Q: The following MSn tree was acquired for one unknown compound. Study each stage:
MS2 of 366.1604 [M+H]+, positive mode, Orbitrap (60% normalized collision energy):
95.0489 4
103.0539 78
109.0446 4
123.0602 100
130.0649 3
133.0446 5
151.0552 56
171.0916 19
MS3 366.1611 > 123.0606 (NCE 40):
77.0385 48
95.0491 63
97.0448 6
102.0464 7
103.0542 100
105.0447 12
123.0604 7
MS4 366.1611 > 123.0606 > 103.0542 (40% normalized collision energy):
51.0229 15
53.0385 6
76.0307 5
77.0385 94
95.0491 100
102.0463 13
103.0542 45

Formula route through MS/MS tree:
C21H21FN3O2+ -(C13H13N3O2)-> C8H8F+ -(FH)-> C8H7+
1. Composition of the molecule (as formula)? C21H20FN3O2
2. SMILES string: Cc1nn(CC(=O)NC2CCOc3ccc(F)cc32)cc1-c1ccccc1
